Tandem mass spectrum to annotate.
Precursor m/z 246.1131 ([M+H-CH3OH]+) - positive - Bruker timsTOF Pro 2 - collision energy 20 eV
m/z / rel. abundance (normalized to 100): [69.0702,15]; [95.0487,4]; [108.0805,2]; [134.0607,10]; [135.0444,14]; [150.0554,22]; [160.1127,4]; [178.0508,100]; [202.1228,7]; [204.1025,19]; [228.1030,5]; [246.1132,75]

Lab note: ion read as [M+H-CH3OH]+, so M = 246.1131 + 31.0189 = 277.1320 Da.
Candidates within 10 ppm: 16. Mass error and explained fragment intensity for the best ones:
C8H19N7O2S -0.2 ppm, 90%
C15H19NO4 +2.3 ppm, 100%
C10H20ClN5O2 +5.4 ppm, 90%
m/z 202.1228: C13H16NO+ (C15H19NO4); unassigned (C8H19N7O2S).
The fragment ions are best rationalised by C15H19NO4 (delta +2.3 ppm, RDBE 7).
Given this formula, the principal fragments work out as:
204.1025 C12H14NO2+, loss of C2H2O
178.0508 C9H8NO3+, loss of C5H8
150.0554 C8H8NO2+, loss of C6H8O
135.0444 C8H7O2+, loss of C6H9NO
69.0702 C5H9+, loss of C9H7NO3
Result: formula C15H19NO4, SMILES Cc1cc(NC(=O)CC2(OC)CCC2)ccc1C(=O)O
